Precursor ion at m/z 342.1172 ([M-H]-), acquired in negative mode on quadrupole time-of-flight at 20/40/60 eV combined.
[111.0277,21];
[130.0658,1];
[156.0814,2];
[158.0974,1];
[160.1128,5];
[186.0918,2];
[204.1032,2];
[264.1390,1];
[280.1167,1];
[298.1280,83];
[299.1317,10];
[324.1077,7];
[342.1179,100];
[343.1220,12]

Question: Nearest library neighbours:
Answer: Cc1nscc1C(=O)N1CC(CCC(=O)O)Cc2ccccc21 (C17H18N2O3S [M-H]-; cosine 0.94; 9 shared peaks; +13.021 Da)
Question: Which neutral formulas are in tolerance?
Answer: C19H21NO3S (+0.8 ppm), C10H22ClN5O6 (-4.0 ppm), C12H18FN7O2S (+5.3 ppm), C11H18ClN9O2 (-7.9 ppm); 63 CHNOPSFCl formulas within 10 ppm
Question: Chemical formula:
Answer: C19H21NO3S
Question: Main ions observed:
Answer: 324.1077 C19H18NO2S-, 298.1280 C18H20NOS-, 160.1128 C11H14N-, 111.0277 C6H7S-
Question: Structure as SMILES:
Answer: Cc1cc(C(=O)N2CC(CCC(=O)O)Cc3ccccc32)c(C)s1
